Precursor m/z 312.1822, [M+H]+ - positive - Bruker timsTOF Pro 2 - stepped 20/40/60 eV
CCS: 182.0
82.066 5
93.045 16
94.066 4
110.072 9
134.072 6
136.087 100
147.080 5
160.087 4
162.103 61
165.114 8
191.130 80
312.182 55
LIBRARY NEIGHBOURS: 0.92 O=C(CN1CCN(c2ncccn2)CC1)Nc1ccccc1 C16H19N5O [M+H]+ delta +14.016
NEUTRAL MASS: 311.1746
FORMULA: C17H21N5O
NAME: 2-[4-(4-methylpyrimidin-2-yl)piperazin-1-yl]-N-phenylacetamide
SMILES: Cc1ccnc(N2CCN(CC(=O)Nc3ccccc3)CC2)n1
